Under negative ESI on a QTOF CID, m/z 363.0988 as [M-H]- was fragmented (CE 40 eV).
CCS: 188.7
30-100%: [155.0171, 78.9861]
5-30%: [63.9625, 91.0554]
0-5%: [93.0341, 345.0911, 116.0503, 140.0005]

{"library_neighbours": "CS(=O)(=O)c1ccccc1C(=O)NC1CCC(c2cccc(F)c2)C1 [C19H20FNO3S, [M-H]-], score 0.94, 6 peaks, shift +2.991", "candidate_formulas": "C17H20ClF3O3 (+2.1 ppm), C15H19F3N2O3S (-2.1 ppm), C17H17FN2O6 (-2.7 ppm); 129 CHNOPSFCl formulas within 10 ppm", "formula": "C15H19F3N2O3S", "name": "2-methanesulfonyl-N-[1-(2,2,2-trifluoroethyl)piperidin-4-yl]benzamide", "smiles": "FC(F)(F)CN1CCC(NC(=O)c2ccccc2S(C)(=O)=O)CC1"}
